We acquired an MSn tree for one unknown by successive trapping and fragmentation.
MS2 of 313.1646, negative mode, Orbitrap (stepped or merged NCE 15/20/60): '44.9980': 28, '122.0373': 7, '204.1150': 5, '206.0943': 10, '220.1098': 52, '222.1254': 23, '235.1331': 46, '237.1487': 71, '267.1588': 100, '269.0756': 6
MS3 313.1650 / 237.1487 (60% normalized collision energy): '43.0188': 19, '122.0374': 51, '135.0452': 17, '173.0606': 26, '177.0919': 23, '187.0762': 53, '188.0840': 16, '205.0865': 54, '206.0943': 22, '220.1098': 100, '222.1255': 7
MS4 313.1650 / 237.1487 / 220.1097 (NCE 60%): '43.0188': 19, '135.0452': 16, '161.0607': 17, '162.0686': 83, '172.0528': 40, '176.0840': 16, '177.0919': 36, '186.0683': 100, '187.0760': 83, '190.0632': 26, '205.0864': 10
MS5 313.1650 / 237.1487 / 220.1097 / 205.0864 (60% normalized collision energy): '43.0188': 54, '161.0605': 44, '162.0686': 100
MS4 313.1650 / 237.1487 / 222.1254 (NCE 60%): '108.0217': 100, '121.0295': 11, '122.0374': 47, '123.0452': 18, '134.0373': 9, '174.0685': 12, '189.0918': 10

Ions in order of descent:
C16H25O6-, minus C2H4O3 gives C14H21O3-, minus CH5 gives C13H16O3-, minus CH3 gives C12H13O3-
C16H25O6-, minus C2H4O3 gives C14H21O3-, minus CH3 gives C13H18O3-
{"adduct": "[M+HCOO]-", "formula": "C15H24O4", "smiles": "CC1=CC(=O)C2C(C)(C)CC(O)CC2(C)C1(O)CO", "name": "Ustusol b"}
